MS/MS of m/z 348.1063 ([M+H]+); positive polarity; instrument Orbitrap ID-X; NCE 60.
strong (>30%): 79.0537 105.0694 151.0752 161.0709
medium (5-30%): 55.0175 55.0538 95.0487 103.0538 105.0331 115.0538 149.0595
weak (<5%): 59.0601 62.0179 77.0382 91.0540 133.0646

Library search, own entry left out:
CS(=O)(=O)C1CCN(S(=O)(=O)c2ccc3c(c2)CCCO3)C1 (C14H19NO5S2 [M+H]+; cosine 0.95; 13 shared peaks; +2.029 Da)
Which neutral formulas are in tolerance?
C16H12F3N5O (-1.1 ppm), C21H17NO2S (+2.9 ppm), C13H21F4NOS2 (-3.0 ppm), C15H19F2NO4S (-3.6 ppm); 39 CHNOPSFCl formulas within 5 ppm
What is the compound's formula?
C15H19F2NO4S
What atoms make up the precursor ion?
C15H20F2NO4S+
Which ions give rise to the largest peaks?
105.0694 C8H9+; 105.0331 C7H5O+; 103.0538 C8H7+; 95.0487 C6H7O+; 79.0537 C6H7+
In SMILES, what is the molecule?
O=S(=O)(c1ccc2c(c1)CCCO2)N1CCOCC1CC(F)F
